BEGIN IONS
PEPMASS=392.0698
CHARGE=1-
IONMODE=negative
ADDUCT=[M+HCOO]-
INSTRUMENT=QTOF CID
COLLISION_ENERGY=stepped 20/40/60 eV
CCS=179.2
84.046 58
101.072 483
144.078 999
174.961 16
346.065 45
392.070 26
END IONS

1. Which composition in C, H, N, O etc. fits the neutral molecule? C13H18ClN3O4S
2. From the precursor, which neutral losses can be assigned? CH2O2 (formic acid from the adduct) to 346.065
3. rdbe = 6
4. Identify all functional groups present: amide, sulfone, urea, benzene ring, aryl chloride
5. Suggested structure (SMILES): NC(=O)CCCNC(=O)NCCS(=O)(=O)c1ccc(Cl)cc1
